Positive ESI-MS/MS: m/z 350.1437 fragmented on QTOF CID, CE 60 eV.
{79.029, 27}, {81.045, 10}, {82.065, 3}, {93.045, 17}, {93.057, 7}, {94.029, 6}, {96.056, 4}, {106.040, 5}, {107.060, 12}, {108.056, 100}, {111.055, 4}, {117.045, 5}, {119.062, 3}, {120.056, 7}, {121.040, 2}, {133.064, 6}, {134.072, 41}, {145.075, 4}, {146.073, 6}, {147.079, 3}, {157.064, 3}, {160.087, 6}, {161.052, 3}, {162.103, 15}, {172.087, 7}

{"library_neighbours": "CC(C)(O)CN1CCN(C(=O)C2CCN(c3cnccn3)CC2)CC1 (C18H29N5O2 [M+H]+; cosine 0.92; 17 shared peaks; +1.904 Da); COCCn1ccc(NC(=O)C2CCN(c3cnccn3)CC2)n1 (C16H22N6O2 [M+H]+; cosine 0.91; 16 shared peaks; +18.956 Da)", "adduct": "[M+H]+", "formula": "C16H17F2N5O2", "smiles": "O=C(Nc1ncccc1OC(F)F)C1CCN(c2cnccn2)CC1"}
